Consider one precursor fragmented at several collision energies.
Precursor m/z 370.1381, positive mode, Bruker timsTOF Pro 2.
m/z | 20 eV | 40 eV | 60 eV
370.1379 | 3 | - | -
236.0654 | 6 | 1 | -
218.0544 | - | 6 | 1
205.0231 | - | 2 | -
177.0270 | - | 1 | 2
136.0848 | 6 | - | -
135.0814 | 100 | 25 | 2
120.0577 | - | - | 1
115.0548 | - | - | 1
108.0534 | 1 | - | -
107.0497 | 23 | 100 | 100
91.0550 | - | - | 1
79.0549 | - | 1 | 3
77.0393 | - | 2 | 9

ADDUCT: [M+H]+
FORMULA: C17H18F3N3O3
SMILES: CC(Cc1ccc(O)cc1)N(C)C(=O)c1ccc(OCC(F)(F)F)nn1
NAME: N-[1-(4-hydroxyphenyl)propan-2-yl]-N-methyl-6-(2,2,2-trifluoroethoxy)pyridazine-3-carboxamide
